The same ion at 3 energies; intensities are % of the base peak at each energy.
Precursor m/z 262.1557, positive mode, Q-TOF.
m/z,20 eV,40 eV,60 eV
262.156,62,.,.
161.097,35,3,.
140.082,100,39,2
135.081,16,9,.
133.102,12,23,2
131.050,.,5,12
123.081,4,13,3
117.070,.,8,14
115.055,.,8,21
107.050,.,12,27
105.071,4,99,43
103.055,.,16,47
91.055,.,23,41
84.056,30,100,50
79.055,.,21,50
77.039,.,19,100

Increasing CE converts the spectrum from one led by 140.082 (C6H10N3O+) to one led by 77.039 (C6H5+).
{"adduct": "[M+H]+", "fragments": "161.097 C11H13O+, 140.082 C6H10N3O+, 135.081 C9H11O+, 133.102 C10H13+, 131.050 C9H7O+, 123.081 C8H11O+, 117.070 C9H9+, 115.055 C9H7+", "formula": "C14H19N3O2", "smiles": "Cc1cc(C)cc(OCC(O)Cn2cc(C)nn2)c1", "name": "1-(3,5-dimethylphenoxy)-3-(4-methyl-1H-1,2,3-triazol-1-yl)propan-2-ol"}
